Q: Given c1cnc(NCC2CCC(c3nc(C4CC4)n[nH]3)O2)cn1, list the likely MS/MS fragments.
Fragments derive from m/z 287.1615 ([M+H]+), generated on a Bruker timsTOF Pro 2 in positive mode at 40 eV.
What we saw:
peaks = [(174.103,100,"C10H12N3+"),(134.072,88,"C7H8N3+"),(148.088,67,"C8H10N3+"),(138.067,58,"C6H8N3O+"),(108.057,50,"C5H6N3+"),(178.099,47,"C9H12N3O+"),(160.088,35,"C9H10N3+"),(107.061,32,"C6H7N2+"),(146.073,28,"C8H8N3+"),(162.104,20,"C9H12N3+"),(122.072,20,"C6H8N3+"),(110.072,20,"C5H8N3+")]
CCS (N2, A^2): 165.2
